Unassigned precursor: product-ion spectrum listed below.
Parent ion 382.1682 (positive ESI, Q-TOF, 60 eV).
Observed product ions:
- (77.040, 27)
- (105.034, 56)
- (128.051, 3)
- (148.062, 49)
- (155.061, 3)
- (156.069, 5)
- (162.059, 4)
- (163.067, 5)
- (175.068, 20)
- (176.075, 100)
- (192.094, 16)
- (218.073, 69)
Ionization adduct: [M+H]+. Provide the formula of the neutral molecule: C20H20FN5O2. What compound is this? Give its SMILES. O=C(NCCNC(=O)c1ccccc1)NCc1ccc(-n2ccnc2)c(F)c1.
